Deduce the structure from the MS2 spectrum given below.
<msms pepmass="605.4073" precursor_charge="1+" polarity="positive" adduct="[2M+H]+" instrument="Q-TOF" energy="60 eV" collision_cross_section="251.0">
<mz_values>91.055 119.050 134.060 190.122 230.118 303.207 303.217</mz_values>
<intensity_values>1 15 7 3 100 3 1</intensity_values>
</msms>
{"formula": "C18H26N2O2", "smiles": "CCC(C)NC(=O)c1cccc(CNC(=O)C2CCCC2)c1"}
